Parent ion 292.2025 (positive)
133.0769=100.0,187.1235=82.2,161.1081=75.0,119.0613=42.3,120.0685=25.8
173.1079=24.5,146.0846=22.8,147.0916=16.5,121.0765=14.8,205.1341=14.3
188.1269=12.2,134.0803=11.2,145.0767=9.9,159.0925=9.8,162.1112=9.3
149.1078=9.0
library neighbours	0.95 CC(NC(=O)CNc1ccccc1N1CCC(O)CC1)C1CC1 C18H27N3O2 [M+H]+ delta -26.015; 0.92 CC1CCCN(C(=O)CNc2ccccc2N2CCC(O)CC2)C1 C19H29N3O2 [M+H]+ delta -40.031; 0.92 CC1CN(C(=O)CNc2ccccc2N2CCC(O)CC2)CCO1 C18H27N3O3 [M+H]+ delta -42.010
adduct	[M+H]+
formula	C16H25N3O2
precursor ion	C16H26N3O2+
smiles	N(CCC)C(=O)CNc1ccccc1N1CCC(O)CC1
instrument	Bruker timsTOF Pro 2
collision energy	40 eV
ccs	170.2
